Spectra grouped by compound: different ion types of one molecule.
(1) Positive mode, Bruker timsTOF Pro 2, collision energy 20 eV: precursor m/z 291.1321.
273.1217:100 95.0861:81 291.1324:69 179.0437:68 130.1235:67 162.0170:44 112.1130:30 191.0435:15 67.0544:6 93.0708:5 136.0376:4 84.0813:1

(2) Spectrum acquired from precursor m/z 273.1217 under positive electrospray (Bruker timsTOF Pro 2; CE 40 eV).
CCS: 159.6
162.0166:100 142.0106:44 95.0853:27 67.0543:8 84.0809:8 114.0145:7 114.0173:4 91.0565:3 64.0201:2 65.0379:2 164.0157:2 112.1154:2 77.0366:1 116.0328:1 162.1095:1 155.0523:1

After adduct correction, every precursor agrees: 290.1248 from 291.1321 as [M+H]+, 290.1250 from 273.1217 as [M+H-H2O]+.
Q: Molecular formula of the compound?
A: C13H17F3N2O2
Q: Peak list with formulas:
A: from the [M+H]+ precursor, 273.1217 C13H16F3N2O+, 179.0437 C6H6F3N2O+, 162.0170 C6H3F3NO+, 130.1235 C7H16NO+, 95.0861 C7H11+
Q: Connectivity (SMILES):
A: O=C(NCC1(CCO)CCC1)c1ccc(C(F)(F)F)[nH]1
Q: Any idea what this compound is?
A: N-{[1-(2-hydroxyethyl)cyclobutyl]methyl}-5-(trifluoromethyl)-1H-pyrrole-2-carboxamide
